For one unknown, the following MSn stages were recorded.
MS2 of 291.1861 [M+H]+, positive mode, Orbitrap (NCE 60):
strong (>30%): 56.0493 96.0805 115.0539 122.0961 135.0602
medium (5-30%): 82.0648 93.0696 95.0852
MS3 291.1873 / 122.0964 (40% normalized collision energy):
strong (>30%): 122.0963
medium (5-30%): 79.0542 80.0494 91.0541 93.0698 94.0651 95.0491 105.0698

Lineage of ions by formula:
C17H24FN2O+, minus C9H12FNO gives C8H12N+
1. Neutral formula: C17H23FN2O
2. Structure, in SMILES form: O=C(CCC1CCNCC1)NC1CC1c1cccc(F)c1
